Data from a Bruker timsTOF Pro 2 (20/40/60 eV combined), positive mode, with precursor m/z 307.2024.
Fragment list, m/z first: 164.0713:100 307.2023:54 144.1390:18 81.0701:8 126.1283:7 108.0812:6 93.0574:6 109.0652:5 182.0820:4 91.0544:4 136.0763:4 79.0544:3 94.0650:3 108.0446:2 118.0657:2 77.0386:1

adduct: [M+H]+
formula: C17H26N2O3
groups: amide; alcohol; pyridine; pyrrolidine
smiles: CCCC1(CO)CCN(C(=O)c2cc(C)c(CC)nc2O)C1
name: 6-ethyl-3-[3-(hydroxymethyl)-3-propylpyrrolidine-1-carbonyl]-5-methylpyridin-2-ol
